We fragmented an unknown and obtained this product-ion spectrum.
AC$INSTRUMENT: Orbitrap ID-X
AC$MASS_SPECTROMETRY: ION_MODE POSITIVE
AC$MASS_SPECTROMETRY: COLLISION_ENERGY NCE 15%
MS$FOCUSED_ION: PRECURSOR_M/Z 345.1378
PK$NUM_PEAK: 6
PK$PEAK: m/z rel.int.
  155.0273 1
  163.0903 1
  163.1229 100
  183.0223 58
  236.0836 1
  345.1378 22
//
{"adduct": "[M+H]+", "formula": "C17H20N4O2S", "smiles": "Cc1cc(=O)nc(SCC(=O)N2CCN(c3ccccc3)CC2)[nH]1"}
